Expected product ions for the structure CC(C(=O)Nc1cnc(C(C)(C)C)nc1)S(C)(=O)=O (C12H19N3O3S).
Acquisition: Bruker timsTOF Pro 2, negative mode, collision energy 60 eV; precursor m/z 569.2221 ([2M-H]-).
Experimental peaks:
78.985 (17), 107.017 (100), 150.105 (7), 176.083 (7), 284.106 (63)
